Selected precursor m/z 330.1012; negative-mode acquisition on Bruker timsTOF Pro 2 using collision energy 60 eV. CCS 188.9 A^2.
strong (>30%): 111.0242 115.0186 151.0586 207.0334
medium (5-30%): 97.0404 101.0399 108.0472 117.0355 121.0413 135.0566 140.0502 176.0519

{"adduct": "[M-H]-", "neutral_mass": "331.1081", "candidate_formulas": "C14H22Cl2F3N (+1.0 ppm), C15H14FN5O3 (+1.2 ppm), C9H16F3N5O5 (-5.7 ppm), C11H23Cl2N3O4 (+5.8 ppm), C16H23Cl2NO2 (-6.4 ppm); 57 CHNOPSFCl formulas within 10 ppm", "formula": "C15H14FN5O3", "fragments": "176.0519 C10H7FNO-; 140.0502 C10H6N-; 115.0186 C8H3O-; 111.0242 C9H3-; 101.0399 C8H5-", "rdbe": "11", "smiles": "N(Cc1oc2ccc(F)cc2c1C)C(=O)c1cn(CC(N)=O)nn1"}
